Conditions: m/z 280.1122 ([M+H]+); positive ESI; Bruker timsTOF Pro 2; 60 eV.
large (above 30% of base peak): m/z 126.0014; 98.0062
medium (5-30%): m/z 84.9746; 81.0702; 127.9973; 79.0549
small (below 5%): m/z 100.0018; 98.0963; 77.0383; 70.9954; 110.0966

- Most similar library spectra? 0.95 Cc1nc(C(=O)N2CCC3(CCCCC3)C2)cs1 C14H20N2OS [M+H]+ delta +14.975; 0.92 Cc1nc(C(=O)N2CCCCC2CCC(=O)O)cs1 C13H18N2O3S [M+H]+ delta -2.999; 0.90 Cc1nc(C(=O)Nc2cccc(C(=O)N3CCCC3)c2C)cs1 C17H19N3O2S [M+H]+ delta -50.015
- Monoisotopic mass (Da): 279.1041
- State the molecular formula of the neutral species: C13H17N3O2S
- Which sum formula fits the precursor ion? C13H18N3O2S+
- Identify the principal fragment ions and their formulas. 126.0014 C5H4NOS+, 98.0062 C4H4NS+, 81.0702 C6H9+, 79.0549 C6H7+
- What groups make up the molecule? amide; lactam; piperazine; thiazole
- Canonical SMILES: Cc1nc(C(=O)N2CC(=O)NC3CCCCC32)cs1
